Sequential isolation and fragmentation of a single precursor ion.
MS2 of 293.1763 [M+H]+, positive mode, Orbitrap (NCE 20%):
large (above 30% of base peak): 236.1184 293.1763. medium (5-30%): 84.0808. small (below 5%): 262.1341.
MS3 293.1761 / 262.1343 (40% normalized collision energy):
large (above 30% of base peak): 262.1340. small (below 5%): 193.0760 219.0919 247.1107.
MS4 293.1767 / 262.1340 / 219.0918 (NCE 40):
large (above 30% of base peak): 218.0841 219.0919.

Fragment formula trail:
C18H21N4+, minus CH5N gives C17H16N3+, minus C2H5N gives C15H11N2+
1. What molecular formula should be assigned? C18H20N4
2. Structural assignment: CN1CCN(C2=Nc3ccccc3Nc3ccccc32)CC1
3. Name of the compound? Deschloroclozapine
